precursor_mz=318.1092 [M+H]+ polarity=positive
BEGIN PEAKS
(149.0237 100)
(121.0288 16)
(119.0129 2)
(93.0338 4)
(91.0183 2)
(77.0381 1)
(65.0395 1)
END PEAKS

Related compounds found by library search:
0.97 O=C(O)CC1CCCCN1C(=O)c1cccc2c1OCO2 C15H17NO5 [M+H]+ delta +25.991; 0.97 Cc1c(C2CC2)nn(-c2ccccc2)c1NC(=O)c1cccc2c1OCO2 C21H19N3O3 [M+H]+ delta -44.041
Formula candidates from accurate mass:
C8H21ClN5O4P (-0.1 ppm), C15H15N3O5 (+2.4 ppm), C15H24ClNS2 (-6.1 ppm), C8H20FN5O3S2 (+8.7 ppm), C11H25FNO2PS2 (-9.2 ppm); 51 CHNOPSFCl formulas within 10 ppm
MolecularFormula:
C15H15N3O5
Q: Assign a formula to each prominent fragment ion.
149.0237 C8H5O3+, 121.0288 C7H5O2+, 93.0338 C6H5O+
Annotated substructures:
amide, benzene ring, morpholine
Deduced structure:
Cc1nnc(C2COCCN2C(=O)c2cccc3c2OCO3)o1
Which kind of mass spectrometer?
Bruker timsTOF Pro 2
Energy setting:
60 eV
Collision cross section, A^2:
241.8
